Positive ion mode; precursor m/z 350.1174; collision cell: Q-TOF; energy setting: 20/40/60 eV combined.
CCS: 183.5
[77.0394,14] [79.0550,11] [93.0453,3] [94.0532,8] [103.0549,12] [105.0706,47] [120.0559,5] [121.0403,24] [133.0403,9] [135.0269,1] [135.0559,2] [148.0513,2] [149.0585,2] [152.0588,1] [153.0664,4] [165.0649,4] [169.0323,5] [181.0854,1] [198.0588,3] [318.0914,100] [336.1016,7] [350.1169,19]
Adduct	[M+H]+
Candidate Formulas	C16H19N3O4S (+1.4 ppm), C19H18F3NS (-3.1 ppm), C12H18F2N5O3P (-4.0 ppm), C14H22ClFN3O2P (-6.0 ppm), C13H21Cl2N5O2 (+8.3 ppm); 84 CHNOPSFCl formulas within 10 ppm
Formula	C16H19N3O4S
Smiles	N1(S(=O)(=O)c2ccccc2CC)CC(c2cc(C(=O)OC)[nH]n2)C1
